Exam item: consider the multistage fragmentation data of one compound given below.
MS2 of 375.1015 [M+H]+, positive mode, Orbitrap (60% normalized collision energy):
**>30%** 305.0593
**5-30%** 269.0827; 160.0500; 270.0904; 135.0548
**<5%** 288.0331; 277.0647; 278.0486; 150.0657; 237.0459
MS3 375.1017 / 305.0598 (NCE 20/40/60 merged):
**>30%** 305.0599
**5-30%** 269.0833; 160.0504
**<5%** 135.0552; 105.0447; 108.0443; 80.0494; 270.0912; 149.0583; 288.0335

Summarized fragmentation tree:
C18H17ClFN4O2+, minus C4H6O gives C14H11ClFN4O+
Which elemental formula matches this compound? C18H16ClFN4O2. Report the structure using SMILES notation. Nc1cc2c(Nc3ccc(F)c(Cl)c3)ncnc2cc1OC1CCOC1.
